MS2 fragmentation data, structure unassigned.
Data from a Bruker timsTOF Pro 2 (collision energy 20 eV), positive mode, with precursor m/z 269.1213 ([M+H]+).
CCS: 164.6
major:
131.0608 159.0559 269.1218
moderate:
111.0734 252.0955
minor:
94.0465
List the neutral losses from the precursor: H3N (ammonia) to 252.0955
Anyone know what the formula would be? C12H14F2N4O
SMILES: C(NC(=O)Cc1c[nH]c2ncccc12)C(F)(F)CN
